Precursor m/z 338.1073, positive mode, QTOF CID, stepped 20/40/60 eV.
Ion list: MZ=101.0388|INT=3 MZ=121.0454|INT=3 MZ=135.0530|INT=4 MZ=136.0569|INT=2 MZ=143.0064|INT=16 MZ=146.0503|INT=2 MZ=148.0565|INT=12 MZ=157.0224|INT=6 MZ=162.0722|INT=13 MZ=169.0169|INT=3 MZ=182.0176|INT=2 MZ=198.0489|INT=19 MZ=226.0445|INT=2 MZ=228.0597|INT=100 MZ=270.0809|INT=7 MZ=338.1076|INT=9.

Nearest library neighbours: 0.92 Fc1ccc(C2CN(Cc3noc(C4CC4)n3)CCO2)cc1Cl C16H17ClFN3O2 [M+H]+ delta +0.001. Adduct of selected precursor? [M+H]+. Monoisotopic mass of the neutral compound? 337.0993. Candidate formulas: C9H17ClFN9S (0.0 ppm), C16H17ClFN3O2 (+2.0 ppm), C8H22Cl2FN7S (-5.4 ppm); 74 CHNOPSFCl formulas within 10 ppm. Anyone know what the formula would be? C16H17ClFN3O2. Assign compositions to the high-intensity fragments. 228.0597 C11H12ClFNO+; 198.0489 C10H10ClFN+; 162.0722 C10H9FN+; 148.0565 C9H7FN+; 143.0064 C7H5ClF+. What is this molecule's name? 2-(2-chloro-4-fluorophenyl)-4-[(5-cyclopropyl-1,2,4-oxadiazol-3-yl)methyl]morpholine. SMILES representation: Fc1ccc(C2CN(Cc3noc(C4CC4)n3)CCO2)c(Cl)c1.
